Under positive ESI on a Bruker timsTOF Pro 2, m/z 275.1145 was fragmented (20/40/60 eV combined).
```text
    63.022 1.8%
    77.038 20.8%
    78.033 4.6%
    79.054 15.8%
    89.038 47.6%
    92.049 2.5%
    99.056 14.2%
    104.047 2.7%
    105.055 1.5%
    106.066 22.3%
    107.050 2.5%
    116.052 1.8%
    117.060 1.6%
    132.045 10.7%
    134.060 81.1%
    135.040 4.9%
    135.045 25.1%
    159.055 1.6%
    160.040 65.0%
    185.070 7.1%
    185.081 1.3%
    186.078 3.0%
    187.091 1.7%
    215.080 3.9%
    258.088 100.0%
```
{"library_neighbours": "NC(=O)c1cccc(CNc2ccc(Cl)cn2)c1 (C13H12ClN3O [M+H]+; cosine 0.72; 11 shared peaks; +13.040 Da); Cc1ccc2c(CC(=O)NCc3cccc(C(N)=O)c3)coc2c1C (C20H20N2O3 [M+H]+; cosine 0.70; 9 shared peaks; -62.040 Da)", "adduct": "[M+H]+", "formula": "C13H14N4O3", "neutral_losses": "H3N (ammonia) to 258.088", "smiles": "c1ccc(C(N)=O)cc1CNC(=O)Nc1cc(C)on1"}
